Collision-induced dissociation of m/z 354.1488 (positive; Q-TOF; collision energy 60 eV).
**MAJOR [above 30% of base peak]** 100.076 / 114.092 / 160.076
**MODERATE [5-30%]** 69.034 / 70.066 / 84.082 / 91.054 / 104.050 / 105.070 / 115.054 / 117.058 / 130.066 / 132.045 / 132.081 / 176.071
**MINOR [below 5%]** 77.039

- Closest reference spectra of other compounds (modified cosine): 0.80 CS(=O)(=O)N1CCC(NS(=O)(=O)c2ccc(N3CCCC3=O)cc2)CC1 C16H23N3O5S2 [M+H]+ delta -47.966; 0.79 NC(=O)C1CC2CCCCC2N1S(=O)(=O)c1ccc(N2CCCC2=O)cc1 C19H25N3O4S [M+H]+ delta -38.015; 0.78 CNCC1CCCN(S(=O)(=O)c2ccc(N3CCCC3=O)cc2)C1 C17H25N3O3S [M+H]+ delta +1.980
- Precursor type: [M+H]+
- Determine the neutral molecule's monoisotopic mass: 353.1409
- What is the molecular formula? C16H23N3O4S
- Annotate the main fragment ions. 160.076 C10H10NO+; 132.045 C8H6NO+; 117.058 C8H7N+; 115.054 C9H7+; 114.092 C6H12NO+; 104.050 C7H6N+; 100.076 C5H10NO+; 70.066 C4H8N+
- Compound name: N-[2-(morpholin-4-yl)ethyl]-4-(2-oxopyrrolidin-1-yl)benzene-1-sulfonamide
- Can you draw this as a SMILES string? C1CN(CCNS(=O)(=O)c2ccc(N3CCCC3=O)cc2)CCO1
